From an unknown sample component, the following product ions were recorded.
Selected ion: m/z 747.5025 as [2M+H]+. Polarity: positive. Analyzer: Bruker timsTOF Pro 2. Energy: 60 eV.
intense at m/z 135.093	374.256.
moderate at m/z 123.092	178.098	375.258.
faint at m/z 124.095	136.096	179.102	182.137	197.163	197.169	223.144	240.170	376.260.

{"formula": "C20H31N5O2", "groups": "amide, urea, piperazine, imidazole", "smiles": "CC(=O)N1CCN(C(=O)NCc2cnc3n2CCCC3)CC12CCCCC2"}
